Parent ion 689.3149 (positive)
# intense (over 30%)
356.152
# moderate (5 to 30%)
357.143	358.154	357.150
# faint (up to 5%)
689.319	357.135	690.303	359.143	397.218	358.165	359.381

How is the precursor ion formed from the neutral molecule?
[2M+Na]+
Elemental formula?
C16H23N5OS
What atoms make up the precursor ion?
C32H46N10NaO2S2+
Peak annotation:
356.152 C16H23N5NaOS+
Instrument:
Bruker timsTOF Pro 2
Collision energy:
20 eV
CCS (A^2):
272.2
